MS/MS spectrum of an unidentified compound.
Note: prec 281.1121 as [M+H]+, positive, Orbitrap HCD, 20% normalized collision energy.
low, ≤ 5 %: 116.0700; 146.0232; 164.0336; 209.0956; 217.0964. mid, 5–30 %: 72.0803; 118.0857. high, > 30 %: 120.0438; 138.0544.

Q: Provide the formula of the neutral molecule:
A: C13H16N2O5
Q: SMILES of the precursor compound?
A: CC(C)C(NC(=O)Nc1ccccc1C(=O)O)C(=O)O
